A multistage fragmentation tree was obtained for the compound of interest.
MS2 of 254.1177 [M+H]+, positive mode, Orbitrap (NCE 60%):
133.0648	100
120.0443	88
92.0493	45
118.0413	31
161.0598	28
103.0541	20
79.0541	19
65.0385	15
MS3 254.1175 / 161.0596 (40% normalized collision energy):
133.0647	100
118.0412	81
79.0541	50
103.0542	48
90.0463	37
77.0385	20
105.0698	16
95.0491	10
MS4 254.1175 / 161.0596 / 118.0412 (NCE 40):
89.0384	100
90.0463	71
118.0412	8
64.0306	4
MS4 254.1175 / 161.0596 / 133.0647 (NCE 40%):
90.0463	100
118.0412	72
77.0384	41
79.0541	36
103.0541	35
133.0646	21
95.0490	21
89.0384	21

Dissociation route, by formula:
C16H16NO2+, minus C6H7N gives C10H9O2+, minus C2H3O gives C8H6O+
C16H16NO2+, minus C6H7N gives C10H9O2+, minus CO gives C9H9O+
formula	C16H15NO2
smiles	COc1ccc(C=CC(=O)c2ccc(N)cc2)cc1
name	(2E)-1-(4-aminophenyl)-3-(4-methoxyphenyl)prop-2-en-1-one
